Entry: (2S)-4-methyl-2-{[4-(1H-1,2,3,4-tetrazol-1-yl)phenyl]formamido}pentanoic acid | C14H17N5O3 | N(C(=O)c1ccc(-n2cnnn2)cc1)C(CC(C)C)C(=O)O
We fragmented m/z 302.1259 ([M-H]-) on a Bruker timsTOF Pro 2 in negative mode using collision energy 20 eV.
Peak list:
strong (>30%): 117.0463 230.1306 258.1365 [C13H16N5O-] 302.1271 [C14H16N5O3-]
medium (5-30%): 130.0874 [C6H12NO2-] 145.0515 [C7H5N4-] 160.0517 172.0507 186.0670 203.1198 212.1182 228.1135
CCS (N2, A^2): 178.6
